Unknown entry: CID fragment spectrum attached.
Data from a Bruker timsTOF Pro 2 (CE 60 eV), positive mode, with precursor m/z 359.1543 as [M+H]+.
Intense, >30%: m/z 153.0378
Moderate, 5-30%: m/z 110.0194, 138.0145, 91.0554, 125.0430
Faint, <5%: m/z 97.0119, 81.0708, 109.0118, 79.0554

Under [M+H]+, neutral M equals 359.1543 - 1.0073 = 358.1470 Da.
Elemental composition C18H22N4O2S (+1.9 ppm, RDBE 10), picked from 78 formulas within 10 ppm.
Consistent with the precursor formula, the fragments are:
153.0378 C8H9OS+, loss of C10H14N4O
125.0430 C7H9S+, loss of C11H14N4O2
110.0194 C6H6S+, loss of C12H17N4O2
97.0119 C5H5S+, loss of C13H18N4O2
The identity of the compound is CCc1sc(C(=O)N2CCN(c3ncccc3C(N)=O)CC2)cc1C, formula C18H22N4O2S.
